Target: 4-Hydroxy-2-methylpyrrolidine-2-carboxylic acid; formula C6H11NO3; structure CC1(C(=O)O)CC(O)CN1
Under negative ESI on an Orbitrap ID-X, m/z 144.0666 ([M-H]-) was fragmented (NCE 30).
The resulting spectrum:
144.0659 / 100, 142.0502 / 23, 126.0554 / 7, 98.0606 / 20, 87.0445 / 3, 85.0289 / 12, 80.0500 / 18
